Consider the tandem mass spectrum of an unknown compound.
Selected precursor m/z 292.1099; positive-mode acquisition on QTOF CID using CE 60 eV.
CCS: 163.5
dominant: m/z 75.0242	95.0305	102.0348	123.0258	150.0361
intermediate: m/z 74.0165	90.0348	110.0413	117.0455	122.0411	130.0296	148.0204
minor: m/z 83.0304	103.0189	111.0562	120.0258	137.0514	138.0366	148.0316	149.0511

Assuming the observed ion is [M+H]+, M is 292.1099 - 1.0073 = 291.1026 Da.
Formula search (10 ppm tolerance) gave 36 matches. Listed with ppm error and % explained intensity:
C14H14FN3O3 +2.4 ppm, 100%
C8H15FN7O2P +6.0 ppm, 99%
C12H11F2N7 -6.1 ppm, 90%
The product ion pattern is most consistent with C14H14FN3O3 (mass error +2.4 ppm, RDBE 9).
Top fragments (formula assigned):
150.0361 C8H5FNO+, loss of C6H10N2O2
148.0204 C8H3FNO+, loss of C6H12N2O2
123.0258 C7H4FO+, loss of C7H11N3O2
122.0411 C7H5FN+, loss of C7H10N2O3
110.0413 C6H5FN+, loss of C8H10N2O3
95.0305 C6H4F+, loss of C8H11N3O3
Portions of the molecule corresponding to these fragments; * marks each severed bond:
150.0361 *CNc1cccc(F)c1C(*)=O
148.0204 *CNc1cccc(F)c1C(*)=O
123.0258 *C(=O)c1c(*)cccc1F
122.0411 *CNc1cccc(F)c1*
Conclusion: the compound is COC(=O)c1c(F)cccc1NCc1nnc(C2CC2)o1, formula C14H14FN3O3.
Heads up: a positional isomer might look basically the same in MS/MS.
